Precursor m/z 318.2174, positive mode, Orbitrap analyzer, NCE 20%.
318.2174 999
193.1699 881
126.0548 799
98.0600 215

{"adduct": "[M+H]+", "candidate_formulas": "C18H27N3O2 (-0.6 ppm), C13H28ClN7 (+2.1 ppm), C11H27N9S (-2.8 ppm), C13H27F4N3O (+3.5 ppm), C11H24FN9O (+4.2 ppm); 7 CHNOPSFCl formulas within 5 ppm", "formula": "C18H27N3O2", "fragments": "193.1699 C12H21N2+, 126.0548 C6H8NO2+, 98.0600 C5H8NO+", "smiles": "O=C1CCCN1CC(=O)N1N=C2CCCCC2C12CCCCC2"}
